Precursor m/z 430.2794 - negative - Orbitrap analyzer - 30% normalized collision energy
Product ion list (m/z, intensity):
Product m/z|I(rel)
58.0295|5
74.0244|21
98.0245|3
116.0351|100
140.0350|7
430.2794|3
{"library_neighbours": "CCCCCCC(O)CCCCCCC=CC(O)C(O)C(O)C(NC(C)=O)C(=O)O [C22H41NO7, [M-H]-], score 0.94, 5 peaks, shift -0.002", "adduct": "[M-H]-", "formula": "C22H41NO7", "precursor_ion": "C22H40NO7-", "fragments": "140.0350 C6H6NO3-; 116.0351 C4H6NO3-; 74.0244 C2H4NO2-; 58.0295 C2H4NO-", "diagnostic_ions": "74.0244 = glycinate", "name": "Fumifungin", "smiles": "CCCCCCC(O)CCCCCCC=CC(O)C(OC(C)=O)C(O)C(N)C(=O)O", "reported_from": "Aspergillus fumigatus"}
